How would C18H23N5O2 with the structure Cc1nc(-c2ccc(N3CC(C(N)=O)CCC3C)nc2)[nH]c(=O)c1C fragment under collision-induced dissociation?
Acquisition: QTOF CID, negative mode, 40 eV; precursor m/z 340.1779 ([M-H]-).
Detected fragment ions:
98.0613	151
173.0753	26
213.0789	256
215.0918	225
227.0933	267
239.0939	131
241.1097	857
297.1733	544
311.1638	27
323.1499	72
340.1788	999
